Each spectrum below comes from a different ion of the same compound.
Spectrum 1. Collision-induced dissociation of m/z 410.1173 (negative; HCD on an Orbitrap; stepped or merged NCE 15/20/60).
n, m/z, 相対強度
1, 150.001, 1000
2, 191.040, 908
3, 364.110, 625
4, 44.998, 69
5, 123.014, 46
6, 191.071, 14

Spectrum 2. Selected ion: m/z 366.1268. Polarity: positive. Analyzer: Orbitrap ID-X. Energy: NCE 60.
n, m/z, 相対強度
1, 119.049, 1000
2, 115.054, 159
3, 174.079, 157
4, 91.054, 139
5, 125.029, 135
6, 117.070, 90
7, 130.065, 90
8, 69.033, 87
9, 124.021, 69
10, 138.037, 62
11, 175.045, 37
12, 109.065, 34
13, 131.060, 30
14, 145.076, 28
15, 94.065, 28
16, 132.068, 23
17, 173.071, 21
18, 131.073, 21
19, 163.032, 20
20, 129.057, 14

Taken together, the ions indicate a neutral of 365.1191 from 410.1173 as [M+HCOO]-; 365.1195 from 366.1268 as [M+H]+.
- Chemical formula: C20H19N3O2S
- Identify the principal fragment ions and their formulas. from the [M+H]+ precursor, 174.079 C10H10N2O+, 130.065 C9H8N+, 125.029 C6H7NS+, 91.054 C7H7+, 69.033 C4H5O+
- So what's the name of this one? N-[4-({[5-(2-METHYLPHENYL)-1,3,4-OXADIAZOL-2-YL]METHYL}SULFANYL)PHENYL]CYCLOPROPANECARBOXAMIDE
- Canonical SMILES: Cc1ccccc1-c1nnc(CSc2ccc(NC(=O)C3CC3)cc2)o1
